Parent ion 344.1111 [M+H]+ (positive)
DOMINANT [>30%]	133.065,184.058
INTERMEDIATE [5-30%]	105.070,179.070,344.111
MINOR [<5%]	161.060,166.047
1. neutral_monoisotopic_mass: 343.1031
2. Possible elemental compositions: C8H18ClF4N5O3 (+1.1 ppm), C14H19ClFN5S (+1.3 ppm), C16H16F3NO4 (+2.0 ppm); 36 CHNOPSFCl formulas within 5 ppm
3. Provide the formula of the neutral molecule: C16H16F3NO4
4. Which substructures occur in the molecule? carboxylic acid; amide; benzene ring; pyrrolidine; trifluoromethyl
5. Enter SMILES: O=C(C1COc2ccccc2C1)N1CCC(C(=O)O)(C(F)(F)F)C1
6. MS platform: Orbitrap ID-X
7. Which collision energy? NCE 30%
